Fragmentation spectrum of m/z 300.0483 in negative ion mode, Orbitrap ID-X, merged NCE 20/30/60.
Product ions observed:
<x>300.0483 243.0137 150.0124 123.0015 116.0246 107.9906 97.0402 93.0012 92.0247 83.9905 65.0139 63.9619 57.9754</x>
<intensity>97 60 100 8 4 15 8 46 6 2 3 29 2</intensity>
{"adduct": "[M-H]-", "neutral_mass": "301.0555", "precursor_ion": "C11H14N3O3S2-", "fragments": "150.0124 C6H4N3S-; 107.9906 C5H2NS-; 97.0402 C4H5N2O-; 93.0012 C2H5O2S-; 65.0139 C3HN2-; 63.9619 O2S-", "formula": "C11H15N3O3S2", "rdbe": "6", "groups": "aniline nitrogen, sulfonamide, thiophene", "smiles": "CCc1nnc(-c2cc(NS(=O)(=O)CC)c(C)s2)o1", "name": "N-[5-(5-ETHYL-1,3,4-OXADIAZOL-2-YL)-2-METHYLTHIOPHEN-3-YL]ETHANE-1-SULFONAMIDE"}
